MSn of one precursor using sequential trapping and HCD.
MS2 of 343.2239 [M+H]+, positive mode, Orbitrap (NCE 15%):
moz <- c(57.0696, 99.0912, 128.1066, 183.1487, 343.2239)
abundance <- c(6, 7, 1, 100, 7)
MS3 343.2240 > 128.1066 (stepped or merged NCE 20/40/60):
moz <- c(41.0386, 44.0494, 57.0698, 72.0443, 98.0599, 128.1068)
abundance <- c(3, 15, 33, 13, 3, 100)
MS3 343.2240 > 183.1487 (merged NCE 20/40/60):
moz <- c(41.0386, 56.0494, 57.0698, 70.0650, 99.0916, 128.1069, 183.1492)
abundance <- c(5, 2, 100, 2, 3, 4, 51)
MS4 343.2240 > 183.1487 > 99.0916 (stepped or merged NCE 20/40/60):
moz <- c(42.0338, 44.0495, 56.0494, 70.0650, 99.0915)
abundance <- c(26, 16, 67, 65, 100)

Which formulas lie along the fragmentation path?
C18H27N6O+ -(C11H13N5)-> C7H14NO+
C18H27N6O+ -(C8H8N4)-> C10H19N2O+ -(C5H8O)-> C5H11N2+
- Chemical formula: C18H26N6O
- Annotated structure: n1(-c2ccc(C)cc2)nnnc1CN1CCN(C(=O)C(C)(C)C)CC1
